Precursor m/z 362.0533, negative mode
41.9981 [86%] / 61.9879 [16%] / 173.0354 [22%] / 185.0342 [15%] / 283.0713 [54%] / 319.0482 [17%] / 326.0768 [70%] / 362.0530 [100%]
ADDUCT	[M-H]-
CANDIDATE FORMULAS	C10H14F5N5S2 (-1.4 ppm), C16H14ClN3O5 (-4.5 ppm), C8H14F5NO9 (+4.7 ppm); 61 CHNOPSFCl formulas within 5 ppm
FORMULA	C16H14ClN3O5
FRAGMENTS	326.0768 C16H12N3O5-, 319.0482 C15H12ClN2O4-, 283.0713 C15H11N2O4-, 173.0354 C9H5N2O2-, 41.9981 CNO-
SMILES	O=C(CCl)NCc1cccc2c1C(=O)N(C1CCC(=O)NC1=O)C2=O
NAME	TNF-alpha-IN-1
INSTRUMENT	Orbitrap ID-X
COLLISION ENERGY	stepped or merged NCE 15/20/60
